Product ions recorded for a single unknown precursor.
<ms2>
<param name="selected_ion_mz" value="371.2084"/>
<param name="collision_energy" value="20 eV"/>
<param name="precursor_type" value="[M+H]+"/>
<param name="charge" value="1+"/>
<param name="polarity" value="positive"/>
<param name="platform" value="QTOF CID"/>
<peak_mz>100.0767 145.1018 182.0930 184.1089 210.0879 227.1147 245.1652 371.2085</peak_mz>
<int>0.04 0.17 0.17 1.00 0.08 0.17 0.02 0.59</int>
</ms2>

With [M+H]+ as the ion type, we get M = 371.2084 - 1.0073 = 370.2011.
Candidates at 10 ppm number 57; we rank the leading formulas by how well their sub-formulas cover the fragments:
C13H26N10OS -0.1 ppm, 100%
C17H27FN4O4 -1.4 ppm, 100%
C20H26N4O3 +1.7 ppm, 100%
C18H31N2O4P -2.8 ppm, 100%
Rather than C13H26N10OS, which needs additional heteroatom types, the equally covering C20H26N4O3 is selected (+1.7 ppm, RDBE 10).
Diagnostic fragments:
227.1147 C9H15N4O3+, loss of C11H12
210.0879 C9H12N3O3+, loss of C11H15N
184.1089 C8H14N3O2+, loss of C12H13NO
182.0930 C8H12N3O2+, loss of C12H15NO
145.1018 C11H13+, loss of C9H14N4O3
100.0767 C5H10NO+, loss of C15H17N3O2; methylene-morpholinium
Fragment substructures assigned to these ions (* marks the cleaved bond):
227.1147 *NC(=O)N1CC(C)OC(c2nnc(C)o2)C1
210.0879 *C(=O)N1CC(C)OC(c2nnc(C)o2)C1
184.1089 *N1CC(C)OC(c2nnc(C)o2)C1
182.0930 *N1CC(C)OC(c2nnc(C)o2)C1
Structure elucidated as Cc1nnc(C2CN(C(=O)NC3CC(c4ccccc4C)C3)CC(C)O2)o1; its formula is C20H26N4O3.
